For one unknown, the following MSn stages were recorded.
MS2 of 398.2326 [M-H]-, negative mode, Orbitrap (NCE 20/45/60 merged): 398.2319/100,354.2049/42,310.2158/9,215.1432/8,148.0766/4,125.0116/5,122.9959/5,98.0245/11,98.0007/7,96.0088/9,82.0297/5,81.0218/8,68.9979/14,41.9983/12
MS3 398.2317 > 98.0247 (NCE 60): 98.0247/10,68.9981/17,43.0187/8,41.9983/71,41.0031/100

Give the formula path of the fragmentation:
C24H32NO4- -(C20H28O2)-> C4H4NO2-
{"formula": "C24H33NO4", "smiles": "CC=CC=CC1C=CC2CC(C)CCC2C1(C)C(O)=C1C(=O)NC(C(C)O)C1=O", "name": "Altersetin"}
